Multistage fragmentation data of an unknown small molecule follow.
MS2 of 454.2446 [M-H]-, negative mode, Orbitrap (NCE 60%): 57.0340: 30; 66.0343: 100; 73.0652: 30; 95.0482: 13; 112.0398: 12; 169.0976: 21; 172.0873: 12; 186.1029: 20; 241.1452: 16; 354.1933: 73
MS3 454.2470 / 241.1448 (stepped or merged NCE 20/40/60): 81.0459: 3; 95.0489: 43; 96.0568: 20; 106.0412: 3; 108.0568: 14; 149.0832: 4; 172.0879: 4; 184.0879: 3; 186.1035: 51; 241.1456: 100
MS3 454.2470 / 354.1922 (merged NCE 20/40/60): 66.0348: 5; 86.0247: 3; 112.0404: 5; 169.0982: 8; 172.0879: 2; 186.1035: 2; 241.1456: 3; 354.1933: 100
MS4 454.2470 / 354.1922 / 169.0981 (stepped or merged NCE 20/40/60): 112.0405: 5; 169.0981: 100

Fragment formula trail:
C24H32N5O4-, minus C5H8O2 gives C19H24N5O2-, minus C11H11N3 gives C8H13N2O2-
Formula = C24H33N5O4
Smiles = Cc1cc(N2CCN(C3CC(C(=O)O)N(C(=O)OC(C)(C)C)C3)CC2)n(-c2ccccc2)n1
